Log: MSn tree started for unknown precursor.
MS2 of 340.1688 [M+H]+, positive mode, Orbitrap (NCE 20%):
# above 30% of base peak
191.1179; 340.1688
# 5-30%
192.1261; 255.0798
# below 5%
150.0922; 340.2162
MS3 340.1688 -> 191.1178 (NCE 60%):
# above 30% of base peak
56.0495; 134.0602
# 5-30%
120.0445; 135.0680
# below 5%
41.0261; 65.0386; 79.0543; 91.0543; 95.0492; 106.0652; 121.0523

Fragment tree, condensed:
C16H26N3O3S+ -(C5H11NO2S)-> C11H15N2O+
What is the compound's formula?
C16H25N3O3S
Write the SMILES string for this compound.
c1ccc(OC)c(N2CCN(S(=O)(=O)N3CCC(C)C3)CC2)c1
